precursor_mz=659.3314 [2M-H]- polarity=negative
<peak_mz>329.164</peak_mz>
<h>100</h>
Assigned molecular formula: C17H22N4O3. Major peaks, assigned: 329.164 C17H21N4O3-. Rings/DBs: 9. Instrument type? Bruker timsTOF Pro 2. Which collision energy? 40 eV. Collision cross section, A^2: 248.5.
